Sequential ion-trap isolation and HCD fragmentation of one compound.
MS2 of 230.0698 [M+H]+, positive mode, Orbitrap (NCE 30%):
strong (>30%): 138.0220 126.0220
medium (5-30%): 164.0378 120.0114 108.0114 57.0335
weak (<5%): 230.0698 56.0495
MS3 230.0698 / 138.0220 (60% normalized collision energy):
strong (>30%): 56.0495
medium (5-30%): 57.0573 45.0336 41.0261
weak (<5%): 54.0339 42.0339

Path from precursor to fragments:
C6H16NO6S+, minus C3H8O3 gives C3H8NO3S+
Q: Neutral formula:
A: C6H15NO6S
Q: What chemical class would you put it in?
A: Organic sulfonic acids and derivatives / Organosulfonic acids and derivatives
Q: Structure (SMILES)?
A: O=S(=O)(O)CCNC(CO)(CO)CO
Q: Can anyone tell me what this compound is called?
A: TES
